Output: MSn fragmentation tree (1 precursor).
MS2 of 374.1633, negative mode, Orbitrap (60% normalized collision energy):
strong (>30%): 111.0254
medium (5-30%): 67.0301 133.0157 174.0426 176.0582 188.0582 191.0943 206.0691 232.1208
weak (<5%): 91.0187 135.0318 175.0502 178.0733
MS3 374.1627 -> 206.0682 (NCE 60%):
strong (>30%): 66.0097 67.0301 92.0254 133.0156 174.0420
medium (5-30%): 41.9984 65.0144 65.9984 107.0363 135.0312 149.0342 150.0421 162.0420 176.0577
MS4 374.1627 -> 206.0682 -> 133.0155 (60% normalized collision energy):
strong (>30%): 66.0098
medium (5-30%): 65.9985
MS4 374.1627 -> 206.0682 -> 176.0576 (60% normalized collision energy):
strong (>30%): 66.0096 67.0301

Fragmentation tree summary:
C18H21FN5O3- -(C10H13FO)-> C8H8N5O2- -(C3H7NO)-> C5HN4O-
C18H21FN5O3- -(C10H13FO)-> C8H8N5O2- -(CH2O)-> C7H6N5O-
adduct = [M-H]-
formula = C18H22FN5O3
smiles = CC(C)(C)n1ncc2c(=O)[nH]c(NCC(O)COc3ccc(F)cc3)nc21
